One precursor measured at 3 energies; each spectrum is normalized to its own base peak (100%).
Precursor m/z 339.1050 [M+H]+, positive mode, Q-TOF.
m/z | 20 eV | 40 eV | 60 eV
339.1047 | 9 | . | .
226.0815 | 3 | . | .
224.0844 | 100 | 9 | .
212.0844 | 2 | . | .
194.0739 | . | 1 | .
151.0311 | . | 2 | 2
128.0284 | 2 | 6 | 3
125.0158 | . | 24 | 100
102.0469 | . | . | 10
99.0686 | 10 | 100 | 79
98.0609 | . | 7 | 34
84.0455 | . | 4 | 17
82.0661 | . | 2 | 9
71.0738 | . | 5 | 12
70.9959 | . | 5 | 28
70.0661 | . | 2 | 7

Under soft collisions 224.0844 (C12H15ClNO+) leads; under hard collisions 125.0158 (C7H6Cl+) leads.
Formula	C15H19ClN4OS
Name	[(4-chlorophenyl)(4-methylmorpholin-2-yl)methyl][(1,2,3-thiadiazol-4-yl)methyl]amine
Smiles	CN1CCOC(C(NCc2csnn2)c2ccc(Cl)cc2)C1
